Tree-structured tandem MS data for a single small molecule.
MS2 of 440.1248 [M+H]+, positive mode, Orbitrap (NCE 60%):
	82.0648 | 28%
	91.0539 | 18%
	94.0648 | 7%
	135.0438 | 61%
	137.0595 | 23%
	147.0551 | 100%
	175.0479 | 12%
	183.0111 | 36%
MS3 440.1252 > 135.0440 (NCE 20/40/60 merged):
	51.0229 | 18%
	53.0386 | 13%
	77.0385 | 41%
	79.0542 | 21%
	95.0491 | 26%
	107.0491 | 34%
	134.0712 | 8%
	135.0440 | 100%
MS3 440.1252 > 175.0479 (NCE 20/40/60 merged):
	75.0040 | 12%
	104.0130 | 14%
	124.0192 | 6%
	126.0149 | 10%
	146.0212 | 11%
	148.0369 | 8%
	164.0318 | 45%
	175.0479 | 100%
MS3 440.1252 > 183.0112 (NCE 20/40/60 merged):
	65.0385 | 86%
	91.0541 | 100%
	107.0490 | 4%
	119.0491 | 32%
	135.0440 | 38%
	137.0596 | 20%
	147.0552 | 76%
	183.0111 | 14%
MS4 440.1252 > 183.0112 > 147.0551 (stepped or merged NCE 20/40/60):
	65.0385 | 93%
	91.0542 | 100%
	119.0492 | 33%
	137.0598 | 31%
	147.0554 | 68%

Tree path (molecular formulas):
C20H21F3N3O3S+ -(C13H15NO3S)-> C7H6F3N2+
C20H21F3N3O3S+ -(C12H14F3N3)-> C8H7O3S+
FORMULA	C20H20F3N3O3S
SMILES	O=S(=O)(c1ccc2c(c1)CCO2)N1CCC2CN(c3ccc(C(F)(F)F)cn3)CC21
